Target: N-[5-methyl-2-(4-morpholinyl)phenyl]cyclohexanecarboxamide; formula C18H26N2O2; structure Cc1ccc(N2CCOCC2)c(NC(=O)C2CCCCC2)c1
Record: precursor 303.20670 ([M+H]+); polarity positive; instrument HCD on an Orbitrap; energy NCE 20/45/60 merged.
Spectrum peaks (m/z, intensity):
ABUNDANT, 30-100%: 303.20678 [C18H27N2O2+] 83.08514 [C6H11+] 55.05395 [C4H7+] | LESS ABUNDANT, 5-30%: 193.13335 [C11H17N2O+] 202.10993 [C12H14N2O+] | LOW ABUNDANCE, 0-5%: 285.19642 [C18H25N2O+]
